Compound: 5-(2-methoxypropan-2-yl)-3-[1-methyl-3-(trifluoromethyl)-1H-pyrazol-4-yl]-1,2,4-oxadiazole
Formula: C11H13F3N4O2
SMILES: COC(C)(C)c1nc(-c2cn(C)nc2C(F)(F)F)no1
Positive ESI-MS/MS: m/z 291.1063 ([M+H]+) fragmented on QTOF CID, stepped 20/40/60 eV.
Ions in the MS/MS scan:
mz,intensity,formula
73.0653,100,C4H9O+
239.0746,36,
259.0805,11,C10H10F3N4O+
69.0339,6,
171.0491,4,
199.0439,4,
172.0319,4,
191.0545,3,C6H6F3N4+
Ion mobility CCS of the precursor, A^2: 156.2
